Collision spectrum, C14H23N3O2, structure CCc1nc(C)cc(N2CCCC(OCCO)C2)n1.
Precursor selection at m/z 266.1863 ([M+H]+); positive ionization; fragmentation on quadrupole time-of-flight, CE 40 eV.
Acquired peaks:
strong (>30%): 204.150 [C12H18N3+] 266.187 [C14H24N3O2+] 176.119 [C10H14N3+] 150.103 [C8H12N3+]
medium (5-30%): 151.110 222.161 [C12H20N3O+] 122.084 [C7H10N2+] 163.111 164.118 [C9H14N3+] 162.103 [C9H12N3+] 121.076 [C7H9N2+] 138.103 [C7H12N3+]
CCS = 161.7
